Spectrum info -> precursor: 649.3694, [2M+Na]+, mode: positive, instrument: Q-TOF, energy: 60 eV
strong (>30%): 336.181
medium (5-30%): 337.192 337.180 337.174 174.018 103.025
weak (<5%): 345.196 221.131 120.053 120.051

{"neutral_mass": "313.1903", "formula": "C17H23N5O", "fragments": "120.053 C4H7N3Na+", "smiles": "CC(NC(=O)NCc1cc[nH]n1)c1cccc(N2CCCC2)c1"}
